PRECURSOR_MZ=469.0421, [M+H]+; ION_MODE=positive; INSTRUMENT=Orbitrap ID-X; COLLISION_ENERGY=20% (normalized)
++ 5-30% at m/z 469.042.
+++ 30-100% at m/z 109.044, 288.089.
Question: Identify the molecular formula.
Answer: C20H14BrFN6O2
Question: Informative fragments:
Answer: 109.044 = fluorobenzyl
Question: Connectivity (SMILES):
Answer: n1(Cc2ccc(F)cc2)c2c(=O)[nH]c(=O)n(C)c2n2c(-c3ccc(Br)cc3)nnc12
